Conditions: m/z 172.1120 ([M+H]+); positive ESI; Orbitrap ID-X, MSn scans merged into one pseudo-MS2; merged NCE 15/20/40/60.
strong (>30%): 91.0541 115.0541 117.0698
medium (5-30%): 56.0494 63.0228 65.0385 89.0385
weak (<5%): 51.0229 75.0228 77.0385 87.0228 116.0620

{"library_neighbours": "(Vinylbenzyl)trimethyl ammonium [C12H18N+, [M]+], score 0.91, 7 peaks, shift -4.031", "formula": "C12H13N", "diagnostic_ions": "91.0541 = benzyl/tropylium", "smiles": "c1cccc2c1C(NCC#C)CC2", "name": "rasagiline"}
